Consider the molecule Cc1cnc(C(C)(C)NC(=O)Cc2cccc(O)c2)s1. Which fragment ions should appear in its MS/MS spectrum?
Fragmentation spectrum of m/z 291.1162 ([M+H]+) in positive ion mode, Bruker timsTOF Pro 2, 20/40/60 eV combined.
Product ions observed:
73.0110 10
100.0220 5 C4H6NS+
107.0495 3 C7H7O+
140.0533 100 C7H10NS+
142.0497 5
291.1161 2 C15H19N2O2S+
CCS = 167.2
